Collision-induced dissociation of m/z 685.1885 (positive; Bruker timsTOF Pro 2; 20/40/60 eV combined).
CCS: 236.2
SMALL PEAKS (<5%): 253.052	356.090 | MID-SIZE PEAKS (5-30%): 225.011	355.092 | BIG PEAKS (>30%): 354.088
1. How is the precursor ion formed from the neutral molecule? [2M+Na]+
2. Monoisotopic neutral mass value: 331.0991
3. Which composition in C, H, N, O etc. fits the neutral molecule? C16H17N3O3S
4. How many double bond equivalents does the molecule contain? 10
